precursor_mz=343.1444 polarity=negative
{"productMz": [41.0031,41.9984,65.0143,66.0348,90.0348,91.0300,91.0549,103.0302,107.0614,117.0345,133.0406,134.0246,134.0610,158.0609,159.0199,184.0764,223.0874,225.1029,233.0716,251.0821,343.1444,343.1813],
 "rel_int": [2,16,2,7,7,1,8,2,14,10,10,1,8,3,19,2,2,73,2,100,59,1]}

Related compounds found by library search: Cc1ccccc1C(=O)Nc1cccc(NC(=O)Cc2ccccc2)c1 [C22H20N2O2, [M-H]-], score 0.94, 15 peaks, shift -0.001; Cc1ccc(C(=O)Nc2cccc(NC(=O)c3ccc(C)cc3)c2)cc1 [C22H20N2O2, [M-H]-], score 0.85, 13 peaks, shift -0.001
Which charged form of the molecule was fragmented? [M-H]-
Give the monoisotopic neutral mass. 344.1525
Which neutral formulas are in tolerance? C12H26F2N4OS2 (+0.2 ppm), C13H26ClFN2O5 (+0.7 ppm), C12H18F2N8O2 (-1.2 ppm), C14H30ClFN2S2 (-1.8 ppm), C22H20N2O2 (-2.3 ppm); 30 CHNOPSFCl formulas within 5 ppm
Candidate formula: C22H20N2O2
Which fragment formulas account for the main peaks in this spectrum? 251.0821 C15H11N2O2-; 225.1029 C14H13N2O-; 159.0199 C8H3N2O2-; 134.0610 C8H8NO-; 133.0406 C7H5N2O-; 117.0345 C8H5O-; 107.0614 C6H7N2-; 41.9984 CNO-
Annotated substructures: amide; benzene ring
Candidate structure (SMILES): Cc1ccc(NC(=O)c2cccc(NC(=O)Cc3ccccc3)c2)cc1
Instrument: Orbitrap ID-X, MSn scans merged into one pseudo-MS2
CE: NCE 20/40/45/60 merged
